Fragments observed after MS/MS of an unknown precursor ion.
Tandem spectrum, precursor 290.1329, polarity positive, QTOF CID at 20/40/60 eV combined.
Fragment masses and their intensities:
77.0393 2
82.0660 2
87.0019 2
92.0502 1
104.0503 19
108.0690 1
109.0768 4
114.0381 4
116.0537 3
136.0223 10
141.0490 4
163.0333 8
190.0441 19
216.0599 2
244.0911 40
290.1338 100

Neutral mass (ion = [M+H]+): 290.1329 - 1.0073 = 289.1256 Da.
Elemental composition C15H19N3OS (+2.6 ppm, RDBE 8), picked from 26 formulas within 10 ppm.
The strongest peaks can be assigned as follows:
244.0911 C13H14N3S+, loss of ethanol (C2H6O)
190.0441 C9H8N3S+, loss of C6H12O
163.0333 C8H7N2S+, loss of C7H13NO
Cleavage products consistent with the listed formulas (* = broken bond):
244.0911 *C1CCN(c2nc(-c3ccccc3)ns2)CC1
163.0333 *c1nc(-c2ccccc2)ns1
Here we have 4-ethoxy-1-(3-phenyl-1,2,4-thiadiazol-5-yl)piperidine, C15H19N3OS, whose SMILES is CCOC1CCN(c2nc(-c3ccccc3)ns2)CC1.
